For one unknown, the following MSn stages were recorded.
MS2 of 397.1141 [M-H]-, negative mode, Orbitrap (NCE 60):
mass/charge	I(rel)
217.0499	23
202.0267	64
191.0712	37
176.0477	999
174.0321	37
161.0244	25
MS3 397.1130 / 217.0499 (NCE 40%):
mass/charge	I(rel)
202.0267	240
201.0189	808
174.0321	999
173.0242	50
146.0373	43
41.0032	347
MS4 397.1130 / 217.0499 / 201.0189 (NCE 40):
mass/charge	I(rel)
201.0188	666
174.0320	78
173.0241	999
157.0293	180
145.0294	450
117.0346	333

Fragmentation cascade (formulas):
C18H21O10-, minus C6H12O6 gives C12H9O4-, minus CH4 gives C11H5O4-
Question: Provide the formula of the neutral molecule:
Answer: C18H22O10
Question: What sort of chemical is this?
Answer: Carbohydrates and carbohydrate conjugates
Question: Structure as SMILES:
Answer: COc1cc2occc2c(OC2OC(CO)C(O)C(O)C2O)c1CCC(=O)O
